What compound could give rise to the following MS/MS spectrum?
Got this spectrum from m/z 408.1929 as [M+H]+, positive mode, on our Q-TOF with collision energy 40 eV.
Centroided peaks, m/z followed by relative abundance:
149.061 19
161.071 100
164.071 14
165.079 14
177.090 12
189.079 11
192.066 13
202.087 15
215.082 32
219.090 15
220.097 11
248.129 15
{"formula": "C23H25N3O4", "smiles": "CCOc1cc2c(cc1NC(=O)CCn1cnc3c(C)cccc3c1=O)OC(C)C2"}
